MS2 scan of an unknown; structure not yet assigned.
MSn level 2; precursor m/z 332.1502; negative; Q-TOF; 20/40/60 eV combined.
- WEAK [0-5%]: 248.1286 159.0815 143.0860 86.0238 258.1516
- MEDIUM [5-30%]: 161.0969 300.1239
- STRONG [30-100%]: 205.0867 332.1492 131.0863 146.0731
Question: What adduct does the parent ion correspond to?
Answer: [M-H]-
Question: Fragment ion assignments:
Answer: 300.1239 C17H18NO4-; 205.0867 C12H13O3-; 161.0969 C11H13O-; 146.0731 C10H10O-; 131.0863 C10H11-
Question: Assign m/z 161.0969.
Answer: C11H13O-
Question: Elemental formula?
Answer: C18H23NO5
Question: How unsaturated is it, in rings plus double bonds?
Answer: 8
Question: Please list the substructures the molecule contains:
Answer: carboxylic acid; amide; methoxy; benzene ring; morpholine
Question: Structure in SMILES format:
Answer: COc1cc(C2(C(=O)N3CCOC(CC(=O)O)C3)CC2)ccc1C
